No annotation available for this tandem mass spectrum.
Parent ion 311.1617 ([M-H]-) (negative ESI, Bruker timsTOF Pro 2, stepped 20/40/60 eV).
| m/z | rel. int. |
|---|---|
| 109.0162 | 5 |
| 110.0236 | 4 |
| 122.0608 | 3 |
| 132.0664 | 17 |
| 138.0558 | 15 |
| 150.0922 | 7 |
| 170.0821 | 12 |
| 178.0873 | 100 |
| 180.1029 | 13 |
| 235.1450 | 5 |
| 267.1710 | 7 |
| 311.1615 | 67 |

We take [M-H]-, so the intact neutral weighs 311.1617 + 1.0073 = 312.1690 Da.
10 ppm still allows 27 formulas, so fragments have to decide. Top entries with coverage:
C15H24N2O5 +1.5 ppm, 98%
C8H22ClFN10 -3.7 ppm, 81%
C9H25N6O4P +4.8 ppm, 82%
C13H21FN6O2 -6.5 ppm, 81%
C14H25N4O2P -8.1 ppm, 81%
Fragments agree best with C15H24N2O5, which has 5 rings plus double bonds and a +1.5 ppm error.
Assigned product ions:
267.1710 C14H23N2O3-, loss of carbon dioxide (CO2)
235.1450 C13H19N2O2-, loss of C2H4O3
180.1029 C10H14NO2-, loss of C5H9NO3
178.0873 C10H12NO2-, loss of C5H11NO3
170.0821 C8H12NO3-, loss of C7H11NO2
150.0922 C9H12NO-, loss of C6H11NO4
138.0558 C7H8NO2-, loss of C8H15NO3
132.0664 C5H10NO3-, loss of C10H13NO2
110.0236 C5H4NO2-, loss of C10H19NO3
Fragments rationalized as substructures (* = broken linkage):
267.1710 *CN(CCOC)C(=O)C1CC(=O)N(C2CCCC2)C1
235.1450 *CCN(C*)C(=O)C1CC(=O)N(C2CCCC2)C1
180.1029 *C(=O)C1CC(=O)N(C2CCCC2)C1
178.0873 *C(=O)C1CC(=O)N(C2CCCC2)C1
Which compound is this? 2-[1-(1-cyclopentyl-5-oxopyrrolidin-3-yl)-N-(2-methoxyethyl)formamido]acetic acid, C15H24N2O5, SMILES COCCN(CC(=O)O)C(=O)C1CC(=O)N(C2CCCC2)C1.
Similar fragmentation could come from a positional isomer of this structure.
